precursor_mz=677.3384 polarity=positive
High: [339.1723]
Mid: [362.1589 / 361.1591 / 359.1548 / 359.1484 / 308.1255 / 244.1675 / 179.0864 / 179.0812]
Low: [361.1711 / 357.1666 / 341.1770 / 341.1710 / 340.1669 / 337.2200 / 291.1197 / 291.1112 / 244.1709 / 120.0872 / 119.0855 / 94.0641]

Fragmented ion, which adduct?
[2M+H]+
Empirical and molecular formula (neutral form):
C17H26N2O3S
Parent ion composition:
C34H53N4O6S2+
Top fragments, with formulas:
339.1723 C17H27N2O3S+
Please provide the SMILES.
CNS(=O)(=O)C1CCCN(C(=O)CCc2ccc(C)cc2C)C1
Which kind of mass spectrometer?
Bruker timsTOF Pro 2
Collision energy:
40 eV
CCS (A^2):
256.4
